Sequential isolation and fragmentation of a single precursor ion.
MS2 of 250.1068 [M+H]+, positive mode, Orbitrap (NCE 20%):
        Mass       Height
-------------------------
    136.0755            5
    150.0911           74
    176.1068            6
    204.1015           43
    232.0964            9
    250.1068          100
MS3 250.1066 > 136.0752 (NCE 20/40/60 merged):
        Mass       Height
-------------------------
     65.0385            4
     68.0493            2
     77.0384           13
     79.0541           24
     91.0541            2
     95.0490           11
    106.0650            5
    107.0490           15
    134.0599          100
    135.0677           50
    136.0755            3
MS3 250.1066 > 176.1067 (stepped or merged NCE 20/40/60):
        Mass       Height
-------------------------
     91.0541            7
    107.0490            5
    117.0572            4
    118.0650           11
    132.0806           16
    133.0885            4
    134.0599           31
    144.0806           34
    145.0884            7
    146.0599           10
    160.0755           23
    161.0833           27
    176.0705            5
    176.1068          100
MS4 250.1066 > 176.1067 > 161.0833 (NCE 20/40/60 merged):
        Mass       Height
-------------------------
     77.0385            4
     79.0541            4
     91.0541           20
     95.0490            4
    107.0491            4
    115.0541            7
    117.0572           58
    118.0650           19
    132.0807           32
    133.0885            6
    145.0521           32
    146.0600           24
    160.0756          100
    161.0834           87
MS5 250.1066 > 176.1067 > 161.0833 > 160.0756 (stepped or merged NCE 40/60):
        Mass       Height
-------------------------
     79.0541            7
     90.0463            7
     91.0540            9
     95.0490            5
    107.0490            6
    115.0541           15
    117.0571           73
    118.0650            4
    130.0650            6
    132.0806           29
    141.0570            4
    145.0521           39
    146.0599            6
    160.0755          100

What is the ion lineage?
C13H16NO4+ -(C5H6O3)-> C8H10NO+
C13H16NO4+ -(C2H2O3)-> C11H14NO+ -(CH3)-> C10H11NO+ -(H)-> C10H10NO+
FORMULA: C13H15NO4
SMILES: COc1ccc(C)cc1N1CC(C(=O)O)CC1=O
